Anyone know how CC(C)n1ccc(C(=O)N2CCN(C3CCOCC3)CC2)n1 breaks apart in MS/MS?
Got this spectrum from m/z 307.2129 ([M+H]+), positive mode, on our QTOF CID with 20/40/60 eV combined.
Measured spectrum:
mz_values = [95.0243, 137.0716, 138.0704, 180.1137, 206.1298, 223.1558, 264.1711, 307.2136];
intensity_values = [999, 551, 87, 223, 68, 114, 121, 901];
CCS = 180.4
